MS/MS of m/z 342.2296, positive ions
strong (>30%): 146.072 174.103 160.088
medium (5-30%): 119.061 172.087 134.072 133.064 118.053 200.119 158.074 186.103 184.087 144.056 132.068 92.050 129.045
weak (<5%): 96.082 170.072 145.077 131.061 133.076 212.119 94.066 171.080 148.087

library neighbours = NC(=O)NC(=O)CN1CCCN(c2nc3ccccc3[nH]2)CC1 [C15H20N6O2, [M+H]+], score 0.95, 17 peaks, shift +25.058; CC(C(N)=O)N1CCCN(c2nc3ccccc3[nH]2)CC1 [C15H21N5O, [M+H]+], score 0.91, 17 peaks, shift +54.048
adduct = [M+H]+
candidate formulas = C19H27N5O (+2.2 ppm), C15H32FNO6 (+2.8 ppm), C19H35NS2 (+3.6 ppm), C15H33ClFN3O2 (-6.5 ppm); 17 CHNOPSFCl formulas within 10 ppm
formula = C19H27N5O
fragments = 174.103 C10H12N3+, 160.088 C9H10N3+, 146.072 C8H8N3+
name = 2-[4-(1H-1,3-benzodiazol-2-yl)-1,4-diazepan-1-yl]-N-(1-cyclopropylethyl)acetamide
smiles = CC(NC(=O)CN1CCCN(c2nc3ccccc3[nH]2)CC1)C1CC1
instrument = Bruker timsTOF Pro 2
collision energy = 60 eV
ccs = 184.8
